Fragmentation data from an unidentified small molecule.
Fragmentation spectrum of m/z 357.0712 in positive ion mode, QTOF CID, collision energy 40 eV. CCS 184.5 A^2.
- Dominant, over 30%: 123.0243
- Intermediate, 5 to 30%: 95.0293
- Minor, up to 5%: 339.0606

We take [M+H]+, so the intact neutral weighs 357.0712 - 1.0073 = 356.0639 Da.
Of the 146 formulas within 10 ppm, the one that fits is C18H13FN2O3S (+2.3 ppm, RDBE 13).
Reading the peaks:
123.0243 C7H4FO+, loss of C11H10N2O2S
95.0293 C6H4F+, loss of C12H10N2O3S
Product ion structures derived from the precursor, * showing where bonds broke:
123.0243 *C(=O)c1ccc(F)cc1
95.0293 *c1ccc(F)cc1
Taken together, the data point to O=C(Nc1nc(-c2ccc3c(c2)OCCO3)cs1)c1ccc(F)cc1 (C18H13FN2O3S).
